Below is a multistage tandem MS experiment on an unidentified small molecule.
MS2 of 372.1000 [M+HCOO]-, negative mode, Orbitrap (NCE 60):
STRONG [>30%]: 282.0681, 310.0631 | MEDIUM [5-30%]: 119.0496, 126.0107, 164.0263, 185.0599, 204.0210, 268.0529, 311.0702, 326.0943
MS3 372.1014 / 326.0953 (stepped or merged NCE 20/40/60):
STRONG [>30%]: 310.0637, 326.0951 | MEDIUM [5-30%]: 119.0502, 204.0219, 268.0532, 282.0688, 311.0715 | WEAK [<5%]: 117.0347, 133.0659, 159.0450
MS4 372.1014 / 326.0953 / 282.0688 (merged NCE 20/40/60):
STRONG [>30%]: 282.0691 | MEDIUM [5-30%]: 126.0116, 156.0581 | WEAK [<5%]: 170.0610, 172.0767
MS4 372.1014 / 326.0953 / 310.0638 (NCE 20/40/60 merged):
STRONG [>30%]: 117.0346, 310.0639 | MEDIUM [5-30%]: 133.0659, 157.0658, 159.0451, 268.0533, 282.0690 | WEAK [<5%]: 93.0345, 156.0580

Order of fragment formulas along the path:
C20H19ClNO4-, minus CH2O2 gives C19H17ClNO2-, minus C2H4O gives C17H13ClNO-
C20H19ClNO4-, minus CH2O2 gives C19H17ClNO2-, minus CH4 gives C18H13ClNO2-
1. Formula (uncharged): C19H18ClNO2
2. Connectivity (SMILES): COc1ccc(C2CC(=O)C=C(Nc3ccc(Cl)cc3)C2)cc1
